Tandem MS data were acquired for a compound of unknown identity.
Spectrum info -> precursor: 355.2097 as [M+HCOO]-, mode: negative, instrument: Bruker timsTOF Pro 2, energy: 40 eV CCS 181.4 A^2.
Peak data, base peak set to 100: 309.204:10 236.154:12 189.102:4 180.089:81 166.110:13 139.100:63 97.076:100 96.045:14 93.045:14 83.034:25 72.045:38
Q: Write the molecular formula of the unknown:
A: C14H26N6O2
Q: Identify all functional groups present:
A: amide; alcohol; tertiary amine; piperidine
Q: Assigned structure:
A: C1CCN(Cc2nnnn2C(C)(C)C)CC1(O)CC(=O)NC
